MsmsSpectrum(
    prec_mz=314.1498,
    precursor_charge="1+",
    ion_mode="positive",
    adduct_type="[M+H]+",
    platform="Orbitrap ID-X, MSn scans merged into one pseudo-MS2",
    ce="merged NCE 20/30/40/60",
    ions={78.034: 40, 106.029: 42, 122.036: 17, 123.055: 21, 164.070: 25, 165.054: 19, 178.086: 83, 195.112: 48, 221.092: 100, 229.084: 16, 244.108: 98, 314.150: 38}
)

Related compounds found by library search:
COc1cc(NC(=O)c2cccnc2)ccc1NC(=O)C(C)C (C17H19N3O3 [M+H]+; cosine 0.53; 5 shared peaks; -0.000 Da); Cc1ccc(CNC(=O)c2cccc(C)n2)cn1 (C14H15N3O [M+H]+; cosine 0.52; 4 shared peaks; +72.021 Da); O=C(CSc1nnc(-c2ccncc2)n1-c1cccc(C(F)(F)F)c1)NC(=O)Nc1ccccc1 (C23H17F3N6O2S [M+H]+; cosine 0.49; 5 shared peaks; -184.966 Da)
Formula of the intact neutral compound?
C17H19N3O3
Fragment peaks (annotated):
221.092 C11H13N2O3+; 195.112 C10H15N2O2+; 178.086 C10H12NO2+
Inferred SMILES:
COc1ccc(C(C)=NNC(=O)Nc2ccccc2)c(OC)c1
Chemical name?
1-(2,4-dimethoxyphenyl)ethanone N-phenylsemicarbazone
